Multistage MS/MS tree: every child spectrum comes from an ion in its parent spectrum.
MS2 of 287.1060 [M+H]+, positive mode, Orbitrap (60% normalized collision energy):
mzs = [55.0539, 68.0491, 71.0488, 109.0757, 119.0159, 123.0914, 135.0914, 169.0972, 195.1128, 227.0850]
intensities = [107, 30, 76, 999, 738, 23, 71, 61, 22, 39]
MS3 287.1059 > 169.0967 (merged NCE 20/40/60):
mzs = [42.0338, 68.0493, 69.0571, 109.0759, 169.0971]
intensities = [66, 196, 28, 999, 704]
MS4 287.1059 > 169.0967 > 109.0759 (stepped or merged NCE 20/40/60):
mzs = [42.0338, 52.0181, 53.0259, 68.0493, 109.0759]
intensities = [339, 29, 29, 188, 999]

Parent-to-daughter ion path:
C12H19N2O4S+ -(C4H6O2S)-> C8H13N2O2+ -(C2H4O2)-> C6H9N2+
- What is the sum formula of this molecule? C12H18N2O4S
- Please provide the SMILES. Cc1nn(C2CCS(=O)(=O)C2)c(C)c1CCC(=O)O
